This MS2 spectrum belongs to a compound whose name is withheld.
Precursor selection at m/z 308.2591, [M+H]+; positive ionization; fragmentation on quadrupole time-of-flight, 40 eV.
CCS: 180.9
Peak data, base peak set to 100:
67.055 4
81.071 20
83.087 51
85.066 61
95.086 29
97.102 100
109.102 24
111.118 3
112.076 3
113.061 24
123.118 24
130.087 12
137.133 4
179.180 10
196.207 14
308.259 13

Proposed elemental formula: C19H33NO2
SMILES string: C1CC(C(=O)NCC2(C3CCCCC3)CCCCC2)CCO1
